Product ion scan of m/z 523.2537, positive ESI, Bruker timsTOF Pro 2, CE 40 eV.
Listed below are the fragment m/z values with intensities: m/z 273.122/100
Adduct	[2M+Na]+
Formula	C13H18N2O3
Rdbe	6
